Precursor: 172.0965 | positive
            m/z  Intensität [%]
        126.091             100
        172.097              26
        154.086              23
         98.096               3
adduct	[M+H]+
formula	C8H13NO3
fragments	154.086 C8H12NO2+; 126.091 C7H12NO+
neutral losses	H2O (water) to 154.086; CH2O2 (formic acid (or H2O + CO)) to 126.091
name	2-(2-oxopiperidin-1-yl)propanoic acid
smiles	CC(C(=O)O)N1CCCCC1=O
instrument	Orbitrap ID-X
collision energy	15% (normalized)
